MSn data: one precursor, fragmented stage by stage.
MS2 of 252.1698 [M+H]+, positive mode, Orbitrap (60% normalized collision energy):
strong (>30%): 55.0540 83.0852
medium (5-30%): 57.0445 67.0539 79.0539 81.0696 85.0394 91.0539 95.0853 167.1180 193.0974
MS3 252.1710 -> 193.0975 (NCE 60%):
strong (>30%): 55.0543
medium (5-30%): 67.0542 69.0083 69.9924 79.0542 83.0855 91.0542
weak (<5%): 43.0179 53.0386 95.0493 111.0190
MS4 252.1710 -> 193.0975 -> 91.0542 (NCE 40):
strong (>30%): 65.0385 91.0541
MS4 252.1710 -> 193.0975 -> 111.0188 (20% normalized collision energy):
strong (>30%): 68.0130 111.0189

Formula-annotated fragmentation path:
C13H22N3O2+ -(C3H9N)-> C10H13N2O2+ -(C6H10)-> C4H3N2O2+
- What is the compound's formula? C13H21N3O2
- Can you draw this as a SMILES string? CC(C)NC(=O)Nc1cc(C2(C)CCCC2)on1
